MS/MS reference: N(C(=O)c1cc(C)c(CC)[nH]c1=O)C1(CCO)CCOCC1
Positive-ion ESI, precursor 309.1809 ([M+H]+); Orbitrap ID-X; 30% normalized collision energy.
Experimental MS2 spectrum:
81.0696:5[C6H9+] 93.0695:5[C7H9+] 96.0441:3[C5H6NO+] 163.0865:4[C9H11N2O+] 164.0706:7[C9H10NO2+] 181.0973:33[C9H13N2O2+] 182.0812:100
